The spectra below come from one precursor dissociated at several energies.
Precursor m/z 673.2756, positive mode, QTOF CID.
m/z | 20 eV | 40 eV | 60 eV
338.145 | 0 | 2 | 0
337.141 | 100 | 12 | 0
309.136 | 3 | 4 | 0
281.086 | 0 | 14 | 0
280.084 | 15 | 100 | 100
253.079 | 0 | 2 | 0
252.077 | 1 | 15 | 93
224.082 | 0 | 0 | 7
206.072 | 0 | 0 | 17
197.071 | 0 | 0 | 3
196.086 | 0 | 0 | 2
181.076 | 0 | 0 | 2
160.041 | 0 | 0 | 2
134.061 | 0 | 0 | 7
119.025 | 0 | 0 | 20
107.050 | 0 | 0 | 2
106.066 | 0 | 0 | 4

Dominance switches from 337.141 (C17H17N6O2+) to 280.084 (C14H10N5O2+) across the collision energy range.
Ionization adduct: [2M+H]+. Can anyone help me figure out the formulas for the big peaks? 337.141 C17H17N6O2+, 280.084 C14H10N5O2+. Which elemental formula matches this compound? C17H16N6O2. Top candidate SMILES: Cc1ccc(C(=O)NC2CC2)cc1NC(=O)c1cnc2[nH]nnc2c1.
